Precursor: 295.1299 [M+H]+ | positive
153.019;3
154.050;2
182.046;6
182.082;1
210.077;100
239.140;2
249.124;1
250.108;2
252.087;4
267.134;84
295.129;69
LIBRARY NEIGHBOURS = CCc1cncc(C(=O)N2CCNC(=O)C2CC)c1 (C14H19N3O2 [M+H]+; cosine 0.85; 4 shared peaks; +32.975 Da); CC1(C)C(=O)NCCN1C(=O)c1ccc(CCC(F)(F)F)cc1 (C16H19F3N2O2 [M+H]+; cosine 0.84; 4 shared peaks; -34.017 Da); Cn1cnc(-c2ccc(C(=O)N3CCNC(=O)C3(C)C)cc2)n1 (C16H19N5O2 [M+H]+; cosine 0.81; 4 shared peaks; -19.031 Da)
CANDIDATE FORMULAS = C14H18N2O5 (+3.6 ppm), C12H20F2N2O2S (+4.3 ppm), C13H19N4O2P (-6.6 ppm), C7H18F4N6S (-8.0 ppm), C17H20F2S (-9.4 ppm); 32 CHNOPSFCl formulas within 10 ppm
FORMULA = C14H18N2O5
PRECURSOR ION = C14H19N2O5+
RDBE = 7
SMILES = CCC1C(=O)NCCCN1C(=O)c1cc(=O)c(OC)co1
INSTRUMENT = Bruker timsTOF Pro 2
COLLISION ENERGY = 20 eV
